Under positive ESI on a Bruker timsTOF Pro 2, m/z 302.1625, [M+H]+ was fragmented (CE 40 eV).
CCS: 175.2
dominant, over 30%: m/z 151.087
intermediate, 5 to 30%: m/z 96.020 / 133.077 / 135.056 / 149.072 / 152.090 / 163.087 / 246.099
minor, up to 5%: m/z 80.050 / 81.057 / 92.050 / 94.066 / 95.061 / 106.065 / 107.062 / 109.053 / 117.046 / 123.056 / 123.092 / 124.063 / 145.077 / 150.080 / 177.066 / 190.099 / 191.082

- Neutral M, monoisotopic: 301.1539
- Formula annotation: C15H19N5O2
- Interpreted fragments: 163.087 C9H11N2O+, 151.087 C8H11N2O+, 135.056 C7H7N2O+, 133.077 C8H9N2+, 96.020 C3H2N3O+
- Deduced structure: Cc1ccc2c(n1)OCCN2C(=O)c1cn(C(C)(C)C)nn1
